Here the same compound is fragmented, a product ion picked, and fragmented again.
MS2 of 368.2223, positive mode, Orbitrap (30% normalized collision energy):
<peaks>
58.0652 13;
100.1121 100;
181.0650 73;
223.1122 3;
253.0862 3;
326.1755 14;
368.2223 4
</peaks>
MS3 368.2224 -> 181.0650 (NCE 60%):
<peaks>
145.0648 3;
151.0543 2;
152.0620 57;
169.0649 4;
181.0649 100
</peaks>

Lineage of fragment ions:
C23H30NO3+ -(C10H21NO2)-> C13H9O+
Q: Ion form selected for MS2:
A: [M]+
Q: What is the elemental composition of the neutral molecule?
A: C23H30NO3+
Q: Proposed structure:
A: c1cccc2c1Oc1ccccc1C2C(=O)OCC[N+](C)(C(C)C)C(C)C
Q: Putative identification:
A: propantheline
